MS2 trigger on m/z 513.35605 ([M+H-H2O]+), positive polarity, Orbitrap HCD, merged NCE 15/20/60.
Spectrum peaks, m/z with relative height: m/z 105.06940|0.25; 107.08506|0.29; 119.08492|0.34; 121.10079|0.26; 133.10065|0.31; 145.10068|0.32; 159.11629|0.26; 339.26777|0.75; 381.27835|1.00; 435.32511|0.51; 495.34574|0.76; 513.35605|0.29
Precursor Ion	C32H49O5+
Neutral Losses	H2O (water) to 495.34574
Formula	C32H50O6
Rdbe	8
Name	Alisol F 24-acetate
Smiles	CC(=O)OC(C1CC(C)C2=C3CC(O)C4C5(C)CCC(=O)C(C)(C)C5CCC4(C)C3(C)CC2O1)C(C)(C)O
Reported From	Phellodendron amurense
